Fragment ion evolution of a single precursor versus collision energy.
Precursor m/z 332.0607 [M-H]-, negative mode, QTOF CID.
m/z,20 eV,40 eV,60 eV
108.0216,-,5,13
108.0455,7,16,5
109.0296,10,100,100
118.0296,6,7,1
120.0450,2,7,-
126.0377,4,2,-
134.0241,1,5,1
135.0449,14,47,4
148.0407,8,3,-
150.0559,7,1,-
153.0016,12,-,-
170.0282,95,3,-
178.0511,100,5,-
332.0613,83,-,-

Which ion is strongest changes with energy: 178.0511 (C9H8NO3-) at the low end, 109.0296 (C6H5O2-) at the high end.
fragments: 178.0511 C9H8NO3-; 170.0282 C7H8NO2S-; 153.0016 C7H5O2S-; 135.0449 C8H7O2-; 109.0296 C6H5O2-; 108.0216 C6H4O2-
formula: C16H15NO5S
smiles: O=C(O)CC(NC(=O)C1COc2ccccc2O1)c1cccs1
